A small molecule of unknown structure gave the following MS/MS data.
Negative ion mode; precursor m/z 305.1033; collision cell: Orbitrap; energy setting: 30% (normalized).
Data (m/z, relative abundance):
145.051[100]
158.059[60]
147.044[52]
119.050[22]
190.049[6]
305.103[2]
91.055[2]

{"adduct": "[M-H]-", "formula": "C17H14N4O2", "smiles": "c1coc(C(CNc2ncnc3cnccc23)c2ccco2)c1", "name": "N-[2,2-Bis(furan-2-yl)ethyl]pyrido[3,4-d]pyrimidin-4-amine"}
